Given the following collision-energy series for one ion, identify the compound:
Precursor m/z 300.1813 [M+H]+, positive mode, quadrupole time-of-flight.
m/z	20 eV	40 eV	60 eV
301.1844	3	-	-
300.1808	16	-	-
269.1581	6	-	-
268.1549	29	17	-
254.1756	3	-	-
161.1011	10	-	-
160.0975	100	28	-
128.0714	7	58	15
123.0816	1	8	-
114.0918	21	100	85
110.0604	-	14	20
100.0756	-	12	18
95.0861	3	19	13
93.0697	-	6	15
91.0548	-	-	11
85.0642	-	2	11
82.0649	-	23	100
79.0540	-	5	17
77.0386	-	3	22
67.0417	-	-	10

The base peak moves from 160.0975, C7H14NO3+, at the lowest energy to 82.0649, C5H8N+, at the highest.
{"fragments": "268.1549 C14H22NO4+; 160.0975 C7H14NO3+; 128.0714 C6H10NO2+; 114.0918 C6H12NO+; 110.0604 C6H8NO+; 100.0756 C5H10NO+; 95.0861 C7H11+; 93.0697 C7H9+", "formula": "C15H25NO5", "smiles": "COCC1(C(=O)O)CCCN1C(=O)CCC1CCOCC1"}
